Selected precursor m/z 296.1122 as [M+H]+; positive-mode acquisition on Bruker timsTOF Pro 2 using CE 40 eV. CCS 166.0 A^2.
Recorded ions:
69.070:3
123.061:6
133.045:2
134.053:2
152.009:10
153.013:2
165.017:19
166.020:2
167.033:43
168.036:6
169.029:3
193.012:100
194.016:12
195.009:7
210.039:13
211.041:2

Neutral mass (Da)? 295.1042. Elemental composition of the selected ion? C15H19FNO2S+. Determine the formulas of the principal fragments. 210.039 C10H9FNOS+, 193.012 C10H6FOS+, 167.033 C9H8FS+, 165.017 C9H6FS+, 152.009 C8H5FS+. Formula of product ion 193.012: C10H6FOS+. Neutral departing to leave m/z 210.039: C5H10O. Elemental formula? C15H18FNO2S. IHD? 7. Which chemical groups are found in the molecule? amide; alcohol; benzene ring; thiophene; aryl fluoride. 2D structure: c12c(F)cccc1sc(C(=O)NC(C)(C)CCO)c2C.
